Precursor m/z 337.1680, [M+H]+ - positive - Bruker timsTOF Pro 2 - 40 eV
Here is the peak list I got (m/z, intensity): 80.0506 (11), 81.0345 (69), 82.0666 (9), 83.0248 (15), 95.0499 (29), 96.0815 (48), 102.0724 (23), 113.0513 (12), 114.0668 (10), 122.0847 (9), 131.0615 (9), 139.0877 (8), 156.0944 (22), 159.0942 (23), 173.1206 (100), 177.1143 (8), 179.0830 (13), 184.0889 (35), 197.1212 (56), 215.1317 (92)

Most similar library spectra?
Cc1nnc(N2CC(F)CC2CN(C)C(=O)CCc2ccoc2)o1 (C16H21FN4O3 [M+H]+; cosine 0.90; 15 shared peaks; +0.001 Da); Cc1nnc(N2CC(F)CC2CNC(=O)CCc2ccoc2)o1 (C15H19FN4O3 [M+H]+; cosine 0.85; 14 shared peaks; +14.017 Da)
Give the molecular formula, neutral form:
C16H21FN4O3
Peak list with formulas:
215.1317 C9H16FN4O+, 197.1212 C9H14FN4+, 173.1206 C7H14FN4+
Molecular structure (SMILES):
Cc1nnc(N2CC(F)CC2CN(C)C(=O)CCc2ccco2)o1
